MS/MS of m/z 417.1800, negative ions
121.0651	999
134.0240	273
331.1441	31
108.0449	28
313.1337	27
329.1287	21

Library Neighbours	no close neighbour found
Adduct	[M-H]-
Candidate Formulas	C23H25F3N2O2 (+1.1 ppm), C20H29ClF6 (+2.6 ppm), C25H26N2O4 (-4.7 ppm); 70 CHNOPSFCl formulas within 5 ppm
Formula	C25H26N2O4
Fragments	331.1441 C21H19N2O2-, 134.0240 C7H4NO2-, 121.0651 C8H9O-
Groups	amide; benzene ring
Smiles	N(C(=O)COc1c(C)cccc1C)c1cccc(C(=O)Nc2ccccc2OCC)c1
Instrument	Orbitrap ID-X
Collision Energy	NCE 60%
